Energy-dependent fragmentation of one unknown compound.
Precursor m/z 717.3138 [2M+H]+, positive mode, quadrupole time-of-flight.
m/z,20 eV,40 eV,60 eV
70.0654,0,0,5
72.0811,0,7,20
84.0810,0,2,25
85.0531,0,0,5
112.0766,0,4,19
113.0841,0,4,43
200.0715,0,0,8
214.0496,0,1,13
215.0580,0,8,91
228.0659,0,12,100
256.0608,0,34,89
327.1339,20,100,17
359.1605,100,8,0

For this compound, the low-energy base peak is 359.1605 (C19H23N2O5+) and the high-energy base peak is 228.0659 (C13H10NO3+).
Q: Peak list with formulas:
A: 359.1605 C19H23N2O5+, 327.1339 C18H19N2O4+, 256.0608 C14H10NO4+, 228.0659 C13H10NO3+, 214.0496 C12H8NO3+, 112.0766 C6H10NO+, 84.0810 C5H10N+, 72.0811 C4H10N+
Q: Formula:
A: C19H22N2O5
Q: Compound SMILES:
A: COCc1ccc(C(=O)Nc2cccc(OCC(=O)N3CCCC3)c2)o1
